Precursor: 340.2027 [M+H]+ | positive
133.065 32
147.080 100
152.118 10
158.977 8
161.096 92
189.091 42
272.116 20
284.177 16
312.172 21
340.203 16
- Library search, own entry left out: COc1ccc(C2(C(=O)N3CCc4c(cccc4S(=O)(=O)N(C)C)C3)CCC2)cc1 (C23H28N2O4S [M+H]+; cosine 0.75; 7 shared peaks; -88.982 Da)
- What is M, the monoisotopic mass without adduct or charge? 339.1947
- Formula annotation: C20H25N3O2
- Assign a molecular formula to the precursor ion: C20H26N3O2+
- Losses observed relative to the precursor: C2H4 (ethylene) to 312.172
- Key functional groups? amide, methoxy, benzene ring, pyrrolidine, pyrazole
- Write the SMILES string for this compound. COc1ccc(C2(C(=O)N3CCC(c4cnn(C)c4)C3)CCC2)cc1
- MS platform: Orbitrap ID-X
- Energy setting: NCE 30%
